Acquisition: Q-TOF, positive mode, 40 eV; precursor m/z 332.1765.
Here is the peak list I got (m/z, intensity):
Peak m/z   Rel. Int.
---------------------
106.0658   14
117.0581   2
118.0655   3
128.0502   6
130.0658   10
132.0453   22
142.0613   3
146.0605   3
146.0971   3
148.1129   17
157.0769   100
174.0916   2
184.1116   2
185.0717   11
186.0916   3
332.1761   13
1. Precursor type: [M+H]+
2. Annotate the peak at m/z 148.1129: C10H14N+
3. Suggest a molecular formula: C21H21N3O
4. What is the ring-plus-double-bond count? 13
5. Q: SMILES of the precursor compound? O=C(Cc1cnn(-c2ccccc2)c1)N1CCCCc2ccccc21
6. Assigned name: 2-(1-phenyl-1H-pyrazol-4-yl)-1-(2,3,4,5-tetrahydro-1H-1-benzazepin-1-yl)ethan-1-one
